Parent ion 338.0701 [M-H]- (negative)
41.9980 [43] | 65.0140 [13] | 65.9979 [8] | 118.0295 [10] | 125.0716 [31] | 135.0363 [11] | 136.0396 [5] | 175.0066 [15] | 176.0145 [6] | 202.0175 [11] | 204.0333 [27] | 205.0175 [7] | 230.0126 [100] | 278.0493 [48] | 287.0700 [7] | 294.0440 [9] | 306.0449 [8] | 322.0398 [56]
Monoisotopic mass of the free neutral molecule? 339.0775. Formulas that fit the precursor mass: C18H14ClN3O2 (-0.2 ppm), C16H18FNO2S2 (+3.2 ppm), C8H14F5N5O2S (-4.3 ppm); 41 CHNOPSFCl formulas within 5 ppm. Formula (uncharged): C18H14ClN3O2. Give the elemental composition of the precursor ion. C18H13ClN3O2-. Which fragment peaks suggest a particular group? 41.9980 = cyanate. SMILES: COc1ccccc1C(=O)Nc1cnc(-c2ccc(Cl)cc2)nc1. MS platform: Orbitrap ID-X. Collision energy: NCE 60.
